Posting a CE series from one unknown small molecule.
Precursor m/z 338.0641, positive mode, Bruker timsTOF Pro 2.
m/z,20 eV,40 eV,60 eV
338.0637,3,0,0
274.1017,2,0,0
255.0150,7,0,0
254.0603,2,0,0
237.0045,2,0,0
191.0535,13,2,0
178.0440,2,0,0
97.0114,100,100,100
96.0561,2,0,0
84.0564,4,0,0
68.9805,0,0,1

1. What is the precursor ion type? [M+H]+
2. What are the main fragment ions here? 97.0114 C5H5S+
3. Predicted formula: C14H15N3O3S2
4. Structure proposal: c1c(C)oc(C)c1S(=O)(=O)Nc1ccnn1Cc1ccsc1
5. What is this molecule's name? 2,5-dimethyl-N-{1-[(thiophen-3-yl)methyl]-1H-pyrazol-5-yl}furan-3-sulfonamide
